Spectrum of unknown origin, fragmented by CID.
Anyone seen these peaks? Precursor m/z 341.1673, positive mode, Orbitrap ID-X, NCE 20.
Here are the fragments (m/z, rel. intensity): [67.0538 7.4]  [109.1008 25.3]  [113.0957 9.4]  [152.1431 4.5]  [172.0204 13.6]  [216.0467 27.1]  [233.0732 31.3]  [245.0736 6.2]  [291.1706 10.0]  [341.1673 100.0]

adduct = [M+H]+
neutral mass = 340.1598
precursor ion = C17H23F2N2O3+
fragments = 291.1706 C16H23N2O3+, 245.0736 C10H11F2N2O3+, 233.0732 C9H11F2N2O3+, 216.0467 C9H8F2NO3+, 172.0204 C7H4F2NO2+, 113.0957 C7H13O+, 109.1008 C8H13+, 67.0538 C5H7+
formula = C17H22F2N2O3
rdbe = 7
groups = amide; pyridine; morpholine
smiles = O=C(c1ccc(OC(F)F)nc1)N1CCOC2(CCCCCC2)C1
